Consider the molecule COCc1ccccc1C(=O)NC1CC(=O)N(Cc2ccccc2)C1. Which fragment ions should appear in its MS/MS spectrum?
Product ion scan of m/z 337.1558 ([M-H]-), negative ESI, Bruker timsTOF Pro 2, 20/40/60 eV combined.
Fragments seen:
(102.0353; 99) (C7H4N-),(132.0453; 999) (C8H6NO-),(164.0706; 124) (C9H10NO2-),(172.0754; 73) (C11H10NO-),(337.1553; 558) (C20H21N2O3-)
CCS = 186.4
